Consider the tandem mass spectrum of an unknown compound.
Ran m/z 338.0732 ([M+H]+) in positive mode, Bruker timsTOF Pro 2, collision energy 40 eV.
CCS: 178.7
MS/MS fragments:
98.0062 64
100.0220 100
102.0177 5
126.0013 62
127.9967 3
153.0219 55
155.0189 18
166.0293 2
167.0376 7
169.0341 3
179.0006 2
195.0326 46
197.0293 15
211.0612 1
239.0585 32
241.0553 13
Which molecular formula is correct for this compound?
C15H16ClN3O2S
What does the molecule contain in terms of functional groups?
amide, aniline nitrogen, benzene ring, morpholine, thiazole, aryl chloride
What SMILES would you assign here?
Cc1ncc(C(=O)Nc2cccc(Cl)c2N2CCOCC2)s1
What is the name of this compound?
N-[3-chloro-2-(morpholin-4-yl)phenyl]-2-methyl-1,3-thiazole-5-carboxamide
